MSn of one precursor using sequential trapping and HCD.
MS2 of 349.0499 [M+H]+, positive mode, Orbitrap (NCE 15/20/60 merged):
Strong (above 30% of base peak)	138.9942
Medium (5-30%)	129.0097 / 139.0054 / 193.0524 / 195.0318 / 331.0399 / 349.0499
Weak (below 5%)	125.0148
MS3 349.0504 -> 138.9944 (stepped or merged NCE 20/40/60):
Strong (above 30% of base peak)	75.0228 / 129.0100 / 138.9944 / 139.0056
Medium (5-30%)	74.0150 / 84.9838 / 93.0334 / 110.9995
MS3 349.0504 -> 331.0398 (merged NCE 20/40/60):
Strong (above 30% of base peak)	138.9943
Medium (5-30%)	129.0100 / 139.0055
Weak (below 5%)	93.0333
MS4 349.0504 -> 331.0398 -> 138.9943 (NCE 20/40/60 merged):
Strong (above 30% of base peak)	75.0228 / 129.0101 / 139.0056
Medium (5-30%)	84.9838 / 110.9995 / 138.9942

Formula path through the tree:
C17H15Cl2N2O2+ -(C10H11ClN2O)-> C7H4ClO+
C17H15Cl2N2O2+ -(H2O)-> C17H13Cl2N2O+ -(C10H9ClN2)-> C7H4ClO+
Question: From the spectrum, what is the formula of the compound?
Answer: C17H14Cl2N2O2
Question: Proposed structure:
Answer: CC1=NN(C(=O)c2ccccc2Cl)C(O)(c2ccc(Cl)cc2)C1
